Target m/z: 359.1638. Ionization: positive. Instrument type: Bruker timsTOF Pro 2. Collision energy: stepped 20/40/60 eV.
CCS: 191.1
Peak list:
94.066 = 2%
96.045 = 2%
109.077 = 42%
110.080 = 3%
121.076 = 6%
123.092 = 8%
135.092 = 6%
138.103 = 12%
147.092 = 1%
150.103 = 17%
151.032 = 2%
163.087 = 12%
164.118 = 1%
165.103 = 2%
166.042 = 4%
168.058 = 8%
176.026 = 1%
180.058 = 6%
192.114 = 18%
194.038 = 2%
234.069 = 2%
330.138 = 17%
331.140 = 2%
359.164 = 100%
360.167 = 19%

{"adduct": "[M+H]+", "precursor_ion": "C19H24ClN4O+", "formula": "C19H23ClN4O", "groups": "amide, secondary amine, benzene ring, pyrrolidine, pyrazole, aryl chloride", "smiles": "Cc1c(C2CNCC2C(=O)N2CCc3cc(Cl)ccc3C2)cnn1C"}
